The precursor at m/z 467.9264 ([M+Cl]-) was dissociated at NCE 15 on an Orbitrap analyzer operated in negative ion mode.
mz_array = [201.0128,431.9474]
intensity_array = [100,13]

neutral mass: 432.9566
formula: C14H13BrFN3O3S2
rdbe: 9
groups: amide, aniline nitrogen, sulfonamide, benzene ring, thiophene, aryl fluoride, aryl bromide
smiles: CN1c2ccc(F)cc2N(CCNC(=O)c2cc(Br)cs2)S1(=O)=O
